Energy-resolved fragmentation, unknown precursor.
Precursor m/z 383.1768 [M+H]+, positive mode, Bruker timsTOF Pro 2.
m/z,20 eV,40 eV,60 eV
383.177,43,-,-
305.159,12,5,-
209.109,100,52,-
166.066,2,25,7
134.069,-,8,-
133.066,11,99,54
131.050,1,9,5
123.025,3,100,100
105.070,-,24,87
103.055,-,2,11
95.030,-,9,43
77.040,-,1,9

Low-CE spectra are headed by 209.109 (C11H14FN2O+); high-CE spectra are headed by 123.025 (C7H4FO+).
FRAGMENTS: 209.109 C11H14FN2O+, 166.066 C9H9FNO+, 123.025 C7H4FO+, 105.070 C8H9+, 95.030 C6H4F+
FORMULA: C22H23FN2O3
SMILES: O=C(CC1CCOc2ccccc21)N1CCN(C(=O)c2cccc(F)c2)CC1
